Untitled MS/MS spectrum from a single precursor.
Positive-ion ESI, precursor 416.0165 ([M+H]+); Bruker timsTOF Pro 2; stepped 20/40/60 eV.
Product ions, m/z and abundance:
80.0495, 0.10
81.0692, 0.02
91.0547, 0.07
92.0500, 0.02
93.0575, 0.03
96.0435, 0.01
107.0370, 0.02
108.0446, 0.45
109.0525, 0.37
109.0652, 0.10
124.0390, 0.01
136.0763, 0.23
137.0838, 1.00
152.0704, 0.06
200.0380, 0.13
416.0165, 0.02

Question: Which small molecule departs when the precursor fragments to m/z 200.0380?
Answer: C8H9BrO2
Question: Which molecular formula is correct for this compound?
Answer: C16H18BrNO5S
Question: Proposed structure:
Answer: CCOc1ccccc1NS(=O)(=O)c1cc(OC)c(Br)cc1OC
